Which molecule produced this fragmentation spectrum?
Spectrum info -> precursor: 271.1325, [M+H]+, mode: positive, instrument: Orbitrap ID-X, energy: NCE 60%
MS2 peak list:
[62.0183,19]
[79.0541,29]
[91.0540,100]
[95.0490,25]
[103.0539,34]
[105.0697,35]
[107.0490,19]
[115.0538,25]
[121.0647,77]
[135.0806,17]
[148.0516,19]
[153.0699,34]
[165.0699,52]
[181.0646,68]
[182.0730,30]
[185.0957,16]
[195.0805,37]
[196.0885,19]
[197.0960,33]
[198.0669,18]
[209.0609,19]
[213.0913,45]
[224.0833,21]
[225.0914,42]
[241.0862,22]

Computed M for [M+H]+: 271.1325 - 1.0073 = 270.1252
Q: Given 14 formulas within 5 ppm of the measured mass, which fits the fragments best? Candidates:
C17H18O3 -1.4 ppm, 96%
C12H19ClN4O +1.8 ppm, 83%
C11H19N4O2P +2.4 ppm, 93%
C10H15FN6O2 +4.3 ppm, 93%
Since C17H18O3 explains more fragment intensity than any rival, it was chosen (-1.4 ppm, RDBE 9).
Fragment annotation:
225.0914 C15H13O2+, loss of C2H6O
213.0913 C14H13O2+, loss of C3H6O
197.0960 C14H13O+, loss of C3H6O2
195.0805 C14H11O+, loss of C3H8O2
121.0647 C8H9O+, loss of C9H10O2
105.0697 C8H9+, loss of C9H10O3
103.0539 C8H7+, loss of C9H12O3
91.0540 C7H7+, loss of C10H12O3; benzyl/tropylium
79.0541 C6H7+, loss of C11H12O3
Fragment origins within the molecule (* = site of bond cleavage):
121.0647 *C=Cc1ccc(O*)cc1
105.0697 *C=Cc1ccc(*)cc1
103.0539 *C=Cc1ccc(*)cc1
79.0541 *c1ccc(*)cc1
Formula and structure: C17H18O3; COc1ccc(C=Cc2cc(OC)cc(OC)c2)cc1
Which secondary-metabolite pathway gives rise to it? Shikimates and Phenylpropanoids / Stilbenoids
It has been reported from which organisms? Virola elongata, Streptomyces avermitilis
